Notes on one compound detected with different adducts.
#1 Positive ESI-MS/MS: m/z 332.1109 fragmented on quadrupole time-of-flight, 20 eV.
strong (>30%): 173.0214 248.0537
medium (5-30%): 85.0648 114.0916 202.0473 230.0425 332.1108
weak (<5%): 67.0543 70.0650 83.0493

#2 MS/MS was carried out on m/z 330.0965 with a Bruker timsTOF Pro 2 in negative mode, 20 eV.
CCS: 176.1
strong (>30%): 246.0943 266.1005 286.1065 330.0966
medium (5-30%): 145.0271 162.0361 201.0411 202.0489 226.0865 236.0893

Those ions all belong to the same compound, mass 331.1036 from 332.1109 as [M+H]+, 331.1038 from 330.0965 as [M-H]-.
1. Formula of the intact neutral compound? C15H16F3NO4
2. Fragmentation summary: from the [M+H]+ precursor, 248.0537 C10H9F3NO3+, 230.0425 C10H7F3NO2+, 173.0214 C8H4F3O+, 114.0916 C6H12NO+, 85.0648 C5H9O+
3. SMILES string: O1CCC(N(CC(=O)O)C(=O)c2cccc(C(F)(F)F)c2)CC1
